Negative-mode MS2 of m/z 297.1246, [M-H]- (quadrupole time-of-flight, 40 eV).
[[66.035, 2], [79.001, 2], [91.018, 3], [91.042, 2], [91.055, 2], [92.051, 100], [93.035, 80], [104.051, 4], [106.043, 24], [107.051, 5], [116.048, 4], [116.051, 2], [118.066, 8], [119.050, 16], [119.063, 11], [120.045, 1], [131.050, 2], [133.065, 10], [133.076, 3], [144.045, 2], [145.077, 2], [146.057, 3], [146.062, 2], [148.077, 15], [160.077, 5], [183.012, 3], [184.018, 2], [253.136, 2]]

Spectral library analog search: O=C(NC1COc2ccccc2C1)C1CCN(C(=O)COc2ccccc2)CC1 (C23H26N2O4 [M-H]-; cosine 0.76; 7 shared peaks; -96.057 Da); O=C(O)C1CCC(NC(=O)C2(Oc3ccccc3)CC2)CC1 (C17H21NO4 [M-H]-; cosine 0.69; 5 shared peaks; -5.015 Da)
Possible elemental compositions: C8H20FN6O3P (+0.1 ppm), C17H18N2O3 (+0.4 ppm), C9H23ClN6OS (-8.0 ppm), C10H23N2O6P (+8.4 ppm); 33 CHNOPSFCl formulas within 10 ppm
Formula: C17H18N2O3
Can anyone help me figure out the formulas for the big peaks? 106.043 C7H6O-; 93.035 C6H5O-; 92.051 C6H6N-
Canonical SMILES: O=C(O)c1cccc2c1OCCN(CCc1cccnc1)C2
